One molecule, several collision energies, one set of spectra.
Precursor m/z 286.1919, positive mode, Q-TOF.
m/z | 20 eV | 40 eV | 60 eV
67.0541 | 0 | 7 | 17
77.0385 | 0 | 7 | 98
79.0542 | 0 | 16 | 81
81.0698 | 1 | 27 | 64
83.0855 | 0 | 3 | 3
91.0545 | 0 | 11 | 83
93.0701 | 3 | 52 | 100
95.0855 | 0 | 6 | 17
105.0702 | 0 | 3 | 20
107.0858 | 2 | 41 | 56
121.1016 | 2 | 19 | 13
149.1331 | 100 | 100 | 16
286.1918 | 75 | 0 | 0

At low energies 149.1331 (C11H17+) dominates the spectrum; 93.0701 (C7H9+) does so at high energies.
Which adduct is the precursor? [M+H]+. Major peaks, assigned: 149.1331 C11H17+; 121.1016 C9H13+; 107.0858 C8H11+; 95.0855 C7H11+; 93.0701 C7H9+; 81.0698 C6H9+; 79.0542 C6H7+. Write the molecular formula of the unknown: C17H23N3O. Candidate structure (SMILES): CN(CC12CC3CC(CC(C3)C1)C2)C(=O)c1cnccn1.
